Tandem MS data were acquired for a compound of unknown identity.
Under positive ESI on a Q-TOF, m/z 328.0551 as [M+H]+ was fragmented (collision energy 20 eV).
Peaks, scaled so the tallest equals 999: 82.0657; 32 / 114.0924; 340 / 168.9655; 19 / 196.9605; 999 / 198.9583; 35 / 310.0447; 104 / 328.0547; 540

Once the [M+H]+ adduct is accounted for, M = 328.0551 - 1.0073 = 327.0478 Da.
Elemental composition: C14H18BrNO3, +2.5 ppm, RDBE 6.
Subformula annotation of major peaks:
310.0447 C14H17BrNO2+, loss of water (H2O)
196.9605 C8H6BrO+, loss of C6H13NO2
114.0924 C6H12NO+, loss of C8H7BrO2
82.0657 C5H8N+, loss of C9H11BrO3
Here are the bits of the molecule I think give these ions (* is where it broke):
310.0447 *CC1CC(OC)CN1C(=O)c1cccc(Br)c1C
196.9605 *C(=O)c1cccc(Br)c1C
114.0924 *CC1CC(OC)CN1*
The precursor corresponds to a C14H18BrNO3 species with structure COC1CC(CO)N(C(=O)c2cccc(Br)c2C)C1.
